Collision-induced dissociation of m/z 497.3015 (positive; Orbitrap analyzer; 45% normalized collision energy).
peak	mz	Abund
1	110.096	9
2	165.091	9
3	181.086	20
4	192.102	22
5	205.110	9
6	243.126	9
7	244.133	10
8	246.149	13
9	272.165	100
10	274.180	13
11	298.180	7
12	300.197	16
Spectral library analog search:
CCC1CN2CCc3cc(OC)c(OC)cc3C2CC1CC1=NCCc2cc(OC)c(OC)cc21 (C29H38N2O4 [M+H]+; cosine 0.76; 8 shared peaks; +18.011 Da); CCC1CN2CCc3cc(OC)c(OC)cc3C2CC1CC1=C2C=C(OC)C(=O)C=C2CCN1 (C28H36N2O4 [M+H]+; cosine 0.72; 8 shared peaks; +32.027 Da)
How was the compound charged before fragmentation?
[M+H]+
Which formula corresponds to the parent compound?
C29H40N2O5
Deduce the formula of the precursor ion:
C29H41N2O5+
Which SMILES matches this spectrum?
c1c2c(cc(OC)c1OC)C1CC(CC3NCCc4cc(OC)c(OC)cc43)C(CC)C[N+]1([O-])CC2
What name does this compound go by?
challenge-213
